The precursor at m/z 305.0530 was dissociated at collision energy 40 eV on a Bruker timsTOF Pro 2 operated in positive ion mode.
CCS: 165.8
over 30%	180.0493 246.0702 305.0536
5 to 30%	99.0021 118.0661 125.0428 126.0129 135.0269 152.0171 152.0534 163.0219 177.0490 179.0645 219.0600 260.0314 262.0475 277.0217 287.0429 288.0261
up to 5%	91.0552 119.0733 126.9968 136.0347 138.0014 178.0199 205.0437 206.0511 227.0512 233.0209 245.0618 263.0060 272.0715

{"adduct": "[M+H]+", "formula": "C13H12N4OS2", "smiles": "C1CCCc2sc3nc(Cc4cnsn4)[nH]c(=O)c3c21", "name": "5-[(1,2,5-thiadiazol-3-yl)methyl]-8-thia-4,6-diazatricyclo[7.4.0.0,2,7]trideca-1(9),2(7),5-trien-3-one"}
